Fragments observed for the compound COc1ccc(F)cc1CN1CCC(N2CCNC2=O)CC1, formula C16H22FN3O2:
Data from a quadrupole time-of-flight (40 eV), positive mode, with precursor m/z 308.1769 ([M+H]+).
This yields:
82.0651/3.2 83.0291/4.8 109.0452/78.9 111.0607/16.5 137.0512/2.2 139.0559/100.0
CCS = 167.9
